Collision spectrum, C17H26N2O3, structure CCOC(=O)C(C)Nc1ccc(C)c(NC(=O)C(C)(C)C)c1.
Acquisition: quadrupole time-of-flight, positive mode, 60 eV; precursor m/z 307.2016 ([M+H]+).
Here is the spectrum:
mass=104.050;height=43
mass=105.058;height=59
mass=106.065;height=76
mass=107.073;height=100
mass=117.058;height=46
mass=121.077;height=72
mass=132.081;height=37
mass=133.077;height=67
mass=134.084;height=53
mass=147.092;height=78
mass=148.100;height=42
mass=149.108;height=76
Collision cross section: 181.8
